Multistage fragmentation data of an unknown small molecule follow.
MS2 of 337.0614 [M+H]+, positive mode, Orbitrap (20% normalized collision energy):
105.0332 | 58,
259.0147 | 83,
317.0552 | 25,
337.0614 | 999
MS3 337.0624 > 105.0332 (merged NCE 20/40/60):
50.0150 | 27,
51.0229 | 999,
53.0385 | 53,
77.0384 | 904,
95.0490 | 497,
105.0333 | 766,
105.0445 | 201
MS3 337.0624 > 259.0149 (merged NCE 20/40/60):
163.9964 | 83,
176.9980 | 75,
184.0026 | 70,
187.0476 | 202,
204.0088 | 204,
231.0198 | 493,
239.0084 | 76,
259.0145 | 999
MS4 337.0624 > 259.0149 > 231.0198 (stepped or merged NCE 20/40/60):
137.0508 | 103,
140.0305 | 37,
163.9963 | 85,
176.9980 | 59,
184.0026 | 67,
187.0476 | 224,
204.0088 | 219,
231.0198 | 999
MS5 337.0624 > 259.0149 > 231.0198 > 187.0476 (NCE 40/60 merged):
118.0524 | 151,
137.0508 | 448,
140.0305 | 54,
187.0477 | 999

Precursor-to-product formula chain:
C16H12F3N2OS+ -(C9H7F3N2S)-> C7H5O+
C16H12F3N2OS+ -(C6H6)-> C10H6F3N2OS+ -(CO)-> C9H6F3N2S+ -(CS)-> C8H6F3N2+
1. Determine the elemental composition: C16H11F3N2OS
2. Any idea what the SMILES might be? Cc1cc(C(F)(F)F)nc2sc(C(=O)c3ccccc3)c(N)c12
